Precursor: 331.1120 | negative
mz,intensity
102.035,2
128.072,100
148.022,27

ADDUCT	[M-H]-
FORMULA	C17H20N2O3S
SMILES	O=C(O)C1CCCCN1C(=O)CCCc1nc2ccccc2s1
INSTRUMENT	Bruker timsTOF Pro 2
COLLISION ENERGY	60 eV
CCS	251.2
